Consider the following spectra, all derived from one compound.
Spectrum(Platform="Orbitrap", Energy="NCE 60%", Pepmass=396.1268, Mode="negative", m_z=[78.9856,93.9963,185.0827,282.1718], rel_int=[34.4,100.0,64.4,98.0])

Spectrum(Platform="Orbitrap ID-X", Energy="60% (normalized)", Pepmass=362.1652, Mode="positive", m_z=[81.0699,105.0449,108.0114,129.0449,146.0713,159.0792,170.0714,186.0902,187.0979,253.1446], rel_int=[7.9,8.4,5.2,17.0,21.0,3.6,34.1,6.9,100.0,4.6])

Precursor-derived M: 361.1574 from 396.1268 as [M+Cl]-, 361.1579 from 362.1652 as [M+H]+.
- Elemental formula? C17H23N5O2S
- Fragmentation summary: from the [M+H]+ precursor, 187.0979 C10H11N4+; 170.0714 C10H8N3+; 146.0713 C8H8N3+; 129.0449 C8H5N2+; 105.0449 C6H5N2+
- Top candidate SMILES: Cc1nc(NC2CCCC2CNS(C)(=O)=O)cc(-c2ccccn2)n1
